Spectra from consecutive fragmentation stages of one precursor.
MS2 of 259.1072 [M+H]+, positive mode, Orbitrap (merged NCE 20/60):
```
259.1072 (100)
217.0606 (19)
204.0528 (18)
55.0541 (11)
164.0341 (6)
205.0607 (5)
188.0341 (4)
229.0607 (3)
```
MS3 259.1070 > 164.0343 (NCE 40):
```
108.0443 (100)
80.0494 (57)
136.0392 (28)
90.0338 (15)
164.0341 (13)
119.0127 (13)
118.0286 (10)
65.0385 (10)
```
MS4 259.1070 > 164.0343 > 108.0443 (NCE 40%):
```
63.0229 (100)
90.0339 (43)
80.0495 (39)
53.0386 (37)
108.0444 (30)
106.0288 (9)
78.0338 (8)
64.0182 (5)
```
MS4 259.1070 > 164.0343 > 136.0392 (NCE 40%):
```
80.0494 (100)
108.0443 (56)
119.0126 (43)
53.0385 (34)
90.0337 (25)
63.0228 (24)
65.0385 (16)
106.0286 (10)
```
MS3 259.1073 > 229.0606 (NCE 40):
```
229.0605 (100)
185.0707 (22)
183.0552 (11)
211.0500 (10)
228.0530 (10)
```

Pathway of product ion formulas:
C14H15N2O3+ -(C2H6)-> C12H9N2O3+
{"formula": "C14H14N2O3", "smiles": "O=C(O)c1ccc2c(=O)n3c(nc2c1)CCCCC3"}
